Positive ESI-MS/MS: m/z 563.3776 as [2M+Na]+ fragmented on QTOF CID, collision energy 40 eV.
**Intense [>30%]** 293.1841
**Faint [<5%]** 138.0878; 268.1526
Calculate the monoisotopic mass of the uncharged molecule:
270.1943
Neutral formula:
C14H26N2O3
Peak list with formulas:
293.1841 C14H26N2NaO3+
